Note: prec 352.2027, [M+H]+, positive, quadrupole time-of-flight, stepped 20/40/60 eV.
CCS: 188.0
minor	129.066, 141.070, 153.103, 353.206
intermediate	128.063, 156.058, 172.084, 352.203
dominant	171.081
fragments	171.081 C12H11O+; 128.063 C10H8+
formula	C21H25N3O2
smiles	COc1ccc2cc(CNCC3CCOC3c3nccn3C)ccc2c1
name	[(6-methoxynaphthalen-2-yl)methyl]({[(2R,3S)-2-(1-methyl-1H-imidazol-2-yl)oxolan-3-yl]methyl})amine
